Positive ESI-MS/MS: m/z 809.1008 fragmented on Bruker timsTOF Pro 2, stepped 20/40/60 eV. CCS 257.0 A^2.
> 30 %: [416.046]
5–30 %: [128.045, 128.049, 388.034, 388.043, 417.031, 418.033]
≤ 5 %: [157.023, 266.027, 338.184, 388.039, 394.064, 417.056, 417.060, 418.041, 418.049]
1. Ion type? [2M+Na]+
2. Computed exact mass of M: 393.0565
3. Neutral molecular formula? C15H15N5O4S2
4. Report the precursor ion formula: C30H30N10NaO8S4+
5. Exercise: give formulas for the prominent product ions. 416.046 C15H15N5NaO4S2+
6. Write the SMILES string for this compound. CS(=O)(=O)Cc1ccccc1NS(=O)(=O)c1cccc(-n2cnnn2)c1
